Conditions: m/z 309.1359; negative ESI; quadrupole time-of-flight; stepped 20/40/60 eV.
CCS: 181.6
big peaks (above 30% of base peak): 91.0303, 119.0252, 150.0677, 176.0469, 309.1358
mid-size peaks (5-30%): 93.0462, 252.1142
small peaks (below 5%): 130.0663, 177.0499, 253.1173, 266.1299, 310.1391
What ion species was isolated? [M-H]-. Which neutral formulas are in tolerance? C17H18N4O2 (+0.6 ppm), C9H19F5N4O2 (+1.2 ppm), C12H18F4N4O (+4.8 ppm), C16H22O6 (+5.0 ppm); 32 CHNOPSFCl formulas within 10 ppm. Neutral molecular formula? C17H18N4O2. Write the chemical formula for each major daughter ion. 252.1142 C15H14N3O-, 176.0469 C8H6N3O2-, 150.0677 C7H8N3O-, 119.0252 C6H3N2O-, 91.0303 C5H3N2-. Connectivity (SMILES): c1ccc2c(c1)CN(C(=O)Nc1cccc(C(=O)NC)n1)CC2.
